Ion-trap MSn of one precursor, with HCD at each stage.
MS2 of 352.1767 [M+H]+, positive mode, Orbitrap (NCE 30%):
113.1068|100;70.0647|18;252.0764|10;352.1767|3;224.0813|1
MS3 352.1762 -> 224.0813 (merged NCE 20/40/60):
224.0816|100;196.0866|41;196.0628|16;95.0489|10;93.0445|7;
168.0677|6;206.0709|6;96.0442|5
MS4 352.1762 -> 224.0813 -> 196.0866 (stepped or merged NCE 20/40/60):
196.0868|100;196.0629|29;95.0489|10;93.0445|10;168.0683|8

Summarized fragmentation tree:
C19H22N5O2+ -(C6H12N2O)-> C13H10N3O+ -(CO)-> C12H10N3+
{"formula": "C19H21N5O2", "class": "1,4-benzodiazepines", "smiles": "CN1CCN(CC(=O)N2c3ccccc3C(=O)Nc3cccnc32)CC1", "name": "pirenzepine"}
